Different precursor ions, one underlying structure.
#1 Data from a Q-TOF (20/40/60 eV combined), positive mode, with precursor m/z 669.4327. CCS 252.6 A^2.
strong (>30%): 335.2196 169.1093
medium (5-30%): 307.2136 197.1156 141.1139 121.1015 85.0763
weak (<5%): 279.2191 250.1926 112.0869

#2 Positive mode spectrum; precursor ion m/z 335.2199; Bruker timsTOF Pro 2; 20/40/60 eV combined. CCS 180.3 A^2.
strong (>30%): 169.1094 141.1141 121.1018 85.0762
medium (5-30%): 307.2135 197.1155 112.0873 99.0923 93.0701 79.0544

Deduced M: 334.2127 from 669.4327 as [2M+H]+; 334.2126 from 335.2199 as [M+H]+.
Formula: C16H26N6O2
Fragments: from the [2M+H]+ precursor, 335.2196 C16H27N6O2+; 197.1156 C7H13N6O+; 121.1015 C9H13+; 85.0763 C4H9N2+
Smiles: O=C(CCC1CCCCC1)N1CCN(C(=O)Cn2cnnn2)CC1
